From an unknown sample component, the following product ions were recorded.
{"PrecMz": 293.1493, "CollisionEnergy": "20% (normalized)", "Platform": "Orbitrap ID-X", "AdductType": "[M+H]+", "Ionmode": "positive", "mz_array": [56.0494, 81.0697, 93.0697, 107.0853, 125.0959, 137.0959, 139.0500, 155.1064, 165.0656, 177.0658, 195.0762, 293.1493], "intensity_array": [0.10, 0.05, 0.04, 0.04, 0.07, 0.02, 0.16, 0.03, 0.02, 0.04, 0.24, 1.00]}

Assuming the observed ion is [M+H]+, M is 293.1493 - 1.0073 = 292.1420 Da.
A 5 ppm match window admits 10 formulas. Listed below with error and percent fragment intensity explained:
C15H20N2O4 -1.0 ppm, 100%
C10H21ClN6O2 +2.0 ppm, 72%
C8H17FN8O3 +4.3 ppm, 94%
For C15H20N2O4, m/z 155.1064 corresponds to C9H15O2+; C8H17FN8O3 offers no such fragment.
Since C15H20N2O4 explains more fragment intensity than any rival, it was chosen (-1.0 ppm, RDBE 7).
Identify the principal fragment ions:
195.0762 C9H11N2O3+, loss of C6H10O
139.0500 C6H7N2O2+, loss of C9H14O2
125.0959 C8H13O+, loss of C7H8N2O3
81.0697 C6H9+, loss of C9H12N2O4
56.0494 C3H6N+, loss of C12H15NO4
Give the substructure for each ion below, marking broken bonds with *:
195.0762 *OCCC(*)NC(=O)c1cncc(O)c1
139.0500 *NC(=O)c1cncc(O)c1
Annotation: n1cc(O)cc(C(=O)NC2CCOC3(CCOCC3)C2)c1, C15H20N2O4
